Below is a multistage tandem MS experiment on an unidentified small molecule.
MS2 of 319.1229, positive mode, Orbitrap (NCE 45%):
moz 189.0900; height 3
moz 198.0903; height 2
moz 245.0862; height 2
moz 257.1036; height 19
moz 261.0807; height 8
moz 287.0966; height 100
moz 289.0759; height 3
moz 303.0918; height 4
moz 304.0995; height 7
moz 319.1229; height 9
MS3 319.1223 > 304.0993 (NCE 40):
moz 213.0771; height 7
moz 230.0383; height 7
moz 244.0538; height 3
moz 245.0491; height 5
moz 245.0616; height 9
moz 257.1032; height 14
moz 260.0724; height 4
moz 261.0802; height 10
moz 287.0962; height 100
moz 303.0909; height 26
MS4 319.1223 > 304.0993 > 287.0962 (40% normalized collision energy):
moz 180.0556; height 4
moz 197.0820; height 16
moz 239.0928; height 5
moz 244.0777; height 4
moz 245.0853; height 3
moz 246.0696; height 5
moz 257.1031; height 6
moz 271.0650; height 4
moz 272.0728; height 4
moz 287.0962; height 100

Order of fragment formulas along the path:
C15H19N4O2S+ -(CH3)-> C14H16N4O2S+ -(HO)-> C14H15N4OS+
1. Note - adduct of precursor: [M+H]+
2. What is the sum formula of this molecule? C15H18N4O2S
3. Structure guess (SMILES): COc1ccc(NC(C)=O)cc1Nc1nc(SC)ncc1C
